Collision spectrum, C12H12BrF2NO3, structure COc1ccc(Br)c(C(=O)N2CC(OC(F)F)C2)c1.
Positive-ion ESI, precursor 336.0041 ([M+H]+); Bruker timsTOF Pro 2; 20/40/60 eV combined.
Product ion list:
**> 30 %** 336.0048, 212.9552
**5–30 %** 184.9603, 169.9368, 154.9498, 78.0472, 148.0396
**≤ 5 %** 135.0449, 77.0395, 163.0637, 120.0450
